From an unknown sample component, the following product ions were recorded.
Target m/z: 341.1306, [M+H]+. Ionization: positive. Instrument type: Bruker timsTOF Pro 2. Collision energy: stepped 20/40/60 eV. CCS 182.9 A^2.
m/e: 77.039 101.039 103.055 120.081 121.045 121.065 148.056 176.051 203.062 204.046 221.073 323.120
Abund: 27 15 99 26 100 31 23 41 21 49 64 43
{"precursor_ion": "C19H18FN2O3+", "diagnostic_ions": "77.039 = phenyl", "formula": "C19H17FN2O3", "rdbe": "12", "smiles": "O=C(Cc1coc(-c2ccc(F)cc2)n1)NC(CO)c1ccccc1"}
